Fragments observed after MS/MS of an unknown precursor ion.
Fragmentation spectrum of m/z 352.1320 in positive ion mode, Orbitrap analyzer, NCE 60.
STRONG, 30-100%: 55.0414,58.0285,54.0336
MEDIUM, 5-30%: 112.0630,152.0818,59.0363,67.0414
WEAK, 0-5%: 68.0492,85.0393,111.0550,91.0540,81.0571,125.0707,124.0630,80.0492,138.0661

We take [M+H]+, so the intact neutral weighs 352.1320 - 1.0073 = 351.1247 Da.
Accurate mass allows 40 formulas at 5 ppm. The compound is C16H21N3O4S (-1.6 ppm, 8 rings plus double bonds).
Major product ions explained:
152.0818 C7H10N3O+, loss of C9H12O3S
112.0630 C5H8N2O+, loss of C11H14NO3S
59.0363 C2H5NO+, loss of C14H17N2O3S
58.0285 C2H4NO+, loss of C14H18N2O3S
Portions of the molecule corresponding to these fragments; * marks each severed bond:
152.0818 *N1CCOc2c1c(C)nn2C
112.0630 *Oc1c(*)c(C)nn1C
We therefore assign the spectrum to CCOc1ccc(S(=O)(=O)N2CCOc3c2c(C)nn3C)cc1C, a compound of formula C16H21N3O4S.
